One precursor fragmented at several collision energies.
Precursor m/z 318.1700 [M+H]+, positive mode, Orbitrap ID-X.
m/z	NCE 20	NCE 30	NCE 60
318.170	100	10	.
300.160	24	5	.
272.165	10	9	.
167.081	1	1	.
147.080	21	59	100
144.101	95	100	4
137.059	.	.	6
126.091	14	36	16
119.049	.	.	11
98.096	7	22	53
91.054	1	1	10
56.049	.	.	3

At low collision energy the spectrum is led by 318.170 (C18H24NO4+); at high energy, 147.080 (C10H11O+) takes over.
{"formula": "C18H23NO4", "smiles": "CC1CC(C(=O)O)CN(C(=O)Cc2ccc3c(c2)CCCO3)C1"}
